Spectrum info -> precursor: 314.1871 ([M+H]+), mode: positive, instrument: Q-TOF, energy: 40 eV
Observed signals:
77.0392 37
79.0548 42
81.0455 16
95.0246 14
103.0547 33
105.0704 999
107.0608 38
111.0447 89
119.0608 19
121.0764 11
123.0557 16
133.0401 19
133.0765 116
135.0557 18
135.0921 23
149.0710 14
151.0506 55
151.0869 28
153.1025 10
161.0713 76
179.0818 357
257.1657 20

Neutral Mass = 313.1790
Precursor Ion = C18H24N3O2+
Fragments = 179.0818 C9H11N2O2+, 161.0713 C9H9N2O+, 151.0506 C7H7N2O2+, 133.0765 C8H9N2+, 111.0447 C6H7O2+, 107.0608 C6H7N2+, 105.0704 C8H9+, 79.0548 C6H7+
Diagnostic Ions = 77.0392 = phenyl
Formula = C18H23N3O2
Rdbe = 9
Groups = amide; benzene ring; imidazole
Smiles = c1(C2OCCCC2C(=O)N(C)Cc2ccccc2C)ncc[nH]1
